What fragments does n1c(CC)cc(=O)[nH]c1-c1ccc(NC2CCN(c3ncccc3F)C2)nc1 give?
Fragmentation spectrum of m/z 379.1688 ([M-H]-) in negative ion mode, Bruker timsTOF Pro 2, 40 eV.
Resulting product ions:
large (over 30%): m/z 213.079 / 215.094 / 379.168
medium (5 to 30%): m/z 186.067 / 214.098 / 239.095 / 255.125
small (up to 5%): m/z 188.085 / 226.092 / 253.110 / 267.124 / 364.143
